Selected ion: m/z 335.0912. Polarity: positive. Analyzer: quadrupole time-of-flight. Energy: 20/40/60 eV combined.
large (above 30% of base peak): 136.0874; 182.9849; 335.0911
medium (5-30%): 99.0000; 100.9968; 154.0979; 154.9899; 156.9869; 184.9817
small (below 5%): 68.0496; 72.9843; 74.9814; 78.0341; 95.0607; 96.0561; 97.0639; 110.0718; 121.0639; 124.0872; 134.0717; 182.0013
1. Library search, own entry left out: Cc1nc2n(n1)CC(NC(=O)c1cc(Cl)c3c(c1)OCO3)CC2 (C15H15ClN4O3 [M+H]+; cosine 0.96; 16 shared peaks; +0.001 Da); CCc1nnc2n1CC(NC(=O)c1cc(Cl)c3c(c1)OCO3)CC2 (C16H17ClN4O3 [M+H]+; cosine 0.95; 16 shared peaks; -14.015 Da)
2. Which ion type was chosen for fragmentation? [M+H]+
3. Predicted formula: C15H15ClN4O3
4. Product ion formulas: 182.9849 C8H4ClO3+; 154.9899 C7H4ClO2+; 136.0874 C7H10N3+; 110.0718 C5H8N3+; 99.0000 C5H4Cl+; 95.0607 C5H7N2+; 78.0341 C5H4N+
5. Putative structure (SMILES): Clc1cc(C(=O)NC2CCc3nnc(C)n3C2)cc2c1OCO2
